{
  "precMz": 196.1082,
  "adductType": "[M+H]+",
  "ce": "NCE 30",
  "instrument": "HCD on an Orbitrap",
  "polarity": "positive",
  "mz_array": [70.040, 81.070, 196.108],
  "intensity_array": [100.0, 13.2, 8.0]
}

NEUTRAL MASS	195.1008
CANDIDATE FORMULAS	C9H13N3O2 (+0.8 ppm)
FORMULA	C9H13N3O2
SMILES	O=C(O)C1CCCCC1n1cncn1
